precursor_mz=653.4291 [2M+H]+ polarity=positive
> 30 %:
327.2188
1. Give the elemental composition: C19H26N4O
2. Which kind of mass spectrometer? Bruker timsTOF Pro 2
3. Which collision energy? 20 eV
4. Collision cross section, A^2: 261.9
